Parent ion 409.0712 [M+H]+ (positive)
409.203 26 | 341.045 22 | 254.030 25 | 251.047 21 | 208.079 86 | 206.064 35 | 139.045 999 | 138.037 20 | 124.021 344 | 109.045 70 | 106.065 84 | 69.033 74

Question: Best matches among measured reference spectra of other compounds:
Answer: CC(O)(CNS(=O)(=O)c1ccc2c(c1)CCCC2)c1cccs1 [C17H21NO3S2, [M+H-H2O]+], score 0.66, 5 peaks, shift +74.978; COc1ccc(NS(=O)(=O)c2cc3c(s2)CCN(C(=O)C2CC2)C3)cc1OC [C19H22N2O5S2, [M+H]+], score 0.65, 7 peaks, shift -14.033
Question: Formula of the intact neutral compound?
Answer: C18H20N2O3S3
Question: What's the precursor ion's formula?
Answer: C18H21N2O3S3+
Question: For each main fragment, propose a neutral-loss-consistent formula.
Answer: 208.079 C11H14NOS+, 139.045 C7H9NS+, 124.021 C6H6NS+, 106.065 C7H8N+, 69.033 C4H5O+
Question: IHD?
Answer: 10
Question: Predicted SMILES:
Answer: CSc1ccccc1NS(=O)(=O)c1cc2c(s1)CCN(C(=O)C1CC1)C2
Question: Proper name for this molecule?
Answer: 5-CYCLOPROPANECARBONYL-N-[2-(METHYLSULFANYL)PHENYL]-4H,5H,6H,7H-THIENO[3,2-C]PYRIDINE-2-SULFONAMIDE
Question: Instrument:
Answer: Orbitrap ID-X
Question: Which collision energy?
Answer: NCE 20/30/60 merged
